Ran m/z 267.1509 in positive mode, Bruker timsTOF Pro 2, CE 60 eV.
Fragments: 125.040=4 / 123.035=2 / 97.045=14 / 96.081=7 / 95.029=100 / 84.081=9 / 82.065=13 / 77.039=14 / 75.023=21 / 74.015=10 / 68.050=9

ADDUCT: [M+H]+
NEUTRAL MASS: 266.1431
PRECURSOR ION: C14H20FN2O2+
FRAGMENTS: 95.029 C6H4F+; 77.039 C6H5+; 75.023 C6H3+
DIAGNOSTIC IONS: 84.081 = tetrahydropyridinium (piperidine type); 77.039 = phenyl
FORMULA: C14H19FN2O2
RDBE: 6
GROUPS: amide; secondary amine; benzene ring; piperidine; aryl fluoride
SMILES: CNC1CCCN(C(=O)COc2cccc(F)c2)C1
